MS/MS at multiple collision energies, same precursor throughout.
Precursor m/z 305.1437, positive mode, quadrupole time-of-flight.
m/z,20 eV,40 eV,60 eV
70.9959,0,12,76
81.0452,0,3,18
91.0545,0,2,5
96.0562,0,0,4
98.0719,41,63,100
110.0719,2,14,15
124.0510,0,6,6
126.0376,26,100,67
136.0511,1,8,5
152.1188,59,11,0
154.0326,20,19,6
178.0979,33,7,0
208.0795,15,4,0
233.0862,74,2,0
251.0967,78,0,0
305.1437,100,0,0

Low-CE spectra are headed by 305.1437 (C15H21N4OS+); high-CE spectra are headed by 98.0719 (C4H8N3+).
adduct: [M+H]+
fragments: 251.0967 C11H15N4OS+, 233.0862 C11H13N4S+, 178.0979 C9H12N3O+, 154.0326 C7H8NOS+, 152.1188 C8H14N3+, 126.0376 C6H8NS+, 110.0719 C5H8N3+, 98.0719 C4H8N3+
formula: C15H20N4OS
smiles: CCc1nc(CC(=O)Nc2c(C)cnn2CC2CC2)cs1
